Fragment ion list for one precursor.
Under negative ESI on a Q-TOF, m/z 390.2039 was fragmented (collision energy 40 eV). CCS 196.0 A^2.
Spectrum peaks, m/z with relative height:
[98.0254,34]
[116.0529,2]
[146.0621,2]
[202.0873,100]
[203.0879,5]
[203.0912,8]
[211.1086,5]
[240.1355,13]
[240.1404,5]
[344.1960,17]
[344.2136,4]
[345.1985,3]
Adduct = [M+HCOO]-
Formula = C19H27N3O3
Smiles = Cc1ccccc1CNC(=O)C1CC(=O)N(CCN2CCOCC2)C1
